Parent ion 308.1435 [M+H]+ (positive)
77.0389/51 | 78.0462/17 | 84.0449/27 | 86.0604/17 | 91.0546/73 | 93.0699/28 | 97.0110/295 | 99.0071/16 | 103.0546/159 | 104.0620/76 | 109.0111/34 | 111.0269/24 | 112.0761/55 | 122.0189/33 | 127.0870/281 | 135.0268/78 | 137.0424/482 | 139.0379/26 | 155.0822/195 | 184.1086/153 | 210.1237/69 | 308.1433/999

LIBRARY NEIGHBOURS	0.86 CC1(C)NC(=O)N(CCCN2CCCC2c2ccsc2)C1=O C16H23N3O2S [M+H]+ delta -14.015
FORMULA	C15H21N3O2S
FRAGMENTS	137.0424 C8H9S+, 127.0870 C6H11N2O+, 97.0110 C5H5S+
GROUPS	imide, tertiary amine, urea, pyrrolidine, thiophene
NAME	5,5-dimethyl-3-{2-[2-(thiophen-3-yl)pyrrolidin-1-yl]ethyl}imidazolidine-2,4-dione
SMILES	CC1(C)NC(=O)N(CCN2CCCC2c2ccsc2)C1=O
INSTRUMENT	Bruker timsTOF Pro 2
COLLISION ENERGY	20/40/60 eV combined
CCS	167.3
